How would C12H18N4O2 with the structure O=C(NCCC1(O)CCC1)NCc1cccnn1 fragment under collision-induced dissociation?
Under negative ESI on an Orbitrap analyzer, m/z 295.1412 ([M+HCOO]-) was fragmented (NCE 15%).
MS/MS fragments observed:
dominant (>30%): 44.9977. intermediate (5-30%): 151.0619 [C6H7N4O-]	249.1351 [C12H17N4O2-]. minor (<5%): 295.1405.
